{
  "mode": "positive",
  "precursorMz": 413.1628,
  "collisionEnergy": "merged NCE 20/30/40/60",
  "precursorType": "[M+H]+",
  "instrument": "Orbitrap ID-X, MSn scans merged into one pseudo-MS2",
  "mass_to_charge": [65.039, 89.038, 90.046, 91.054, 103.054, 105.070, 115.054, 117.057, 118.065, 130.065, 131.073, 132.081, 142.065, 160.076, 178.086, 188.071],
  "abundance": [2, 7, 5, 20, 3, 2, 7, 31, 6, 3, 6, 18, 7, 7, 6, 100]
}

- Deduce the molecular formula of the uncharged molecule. C23H25ClN2O3
- Structure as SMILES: CN1C(=O)CCc2cc(C(=O)NCC3(c4ccc(Cl)cc4)CCOCC3)ccc21
